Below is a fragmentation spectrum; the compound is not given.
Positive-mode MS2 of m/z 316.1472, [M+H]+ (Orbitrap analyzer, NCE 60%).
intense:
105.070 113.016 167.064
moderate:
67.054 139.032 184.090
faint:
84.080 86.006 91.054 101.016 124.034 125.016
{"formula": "C17H21N3OS", "smiles": "Cc1cccc(CC(=O)NCC2CCCN2c2nccs2)c1"}
